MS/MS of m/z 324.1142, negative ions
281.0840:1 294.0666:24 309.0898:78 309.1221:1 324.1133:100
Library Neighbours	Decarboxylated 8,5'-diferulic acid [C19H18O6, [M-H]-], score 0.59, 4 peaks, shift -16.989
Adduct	[M-H]-
Candidate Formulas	C13H17ClFN7 (-1.0 ppm), C8H14F3N9O2 (-2.4 ppm), C18H16FN3O2 (-3.6 ppm); 23 CHNOPSFCl formulas within 5 ppm
Formula	C18H16FN3O2
Precursor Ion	C18H15FN3O2-
Neutral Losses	CH3 (a methyl radical) to 309.0898
Rdbe	12
Class	Phenol ethers / Anisoles
Smiles	c12cc(OC)c(OC)cc1Cc1c(Nc3cccc(F)c3)n[nH]c1-2
Instrument	Orbitrap ID-X
Collision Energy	NCE 20
